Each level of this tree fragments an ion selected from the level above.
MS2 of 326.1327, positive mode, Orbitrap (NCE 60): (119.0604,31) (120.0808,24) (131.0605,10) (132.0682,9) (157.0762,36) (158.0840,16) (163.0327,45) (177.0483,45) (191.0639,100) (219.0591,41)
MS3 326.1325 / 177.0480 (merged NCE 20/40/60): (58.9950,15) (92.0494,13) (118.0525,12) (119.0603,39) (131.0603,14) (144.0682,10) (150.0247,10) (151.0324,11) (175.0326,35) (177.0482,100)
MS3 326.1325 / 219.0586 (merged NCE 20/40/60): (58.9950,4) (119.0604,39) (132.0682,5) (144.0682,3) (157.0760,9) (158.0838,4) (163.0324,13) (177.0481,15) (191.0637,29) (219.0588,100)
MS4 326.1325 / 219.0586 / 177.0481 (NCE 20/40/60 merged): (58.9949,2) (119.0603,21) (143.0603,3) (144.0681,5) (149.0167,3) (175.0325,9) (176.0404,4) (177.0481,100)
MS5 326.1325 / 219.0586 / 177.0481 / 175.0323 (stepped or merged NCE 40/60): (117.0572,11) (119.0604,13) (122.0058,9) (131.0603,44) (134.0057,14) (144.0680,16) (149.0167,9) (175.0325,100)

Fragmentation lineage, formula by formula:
C18H20N3OS+, minus C9H11NO gives C9H9N2S+
C18H20N3OS+, minus C7H9N gives C11H11N2OS+, minus C2H2O gives C9H9N2S+, minus H2 gives C9H7N2S+
{"adduct": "[M+H]+", "formula": "C18H19N3OS", "smiles": "CCn1c(SCC(=O)Nc2ccc(C)cc2)nc2ccccc21"}
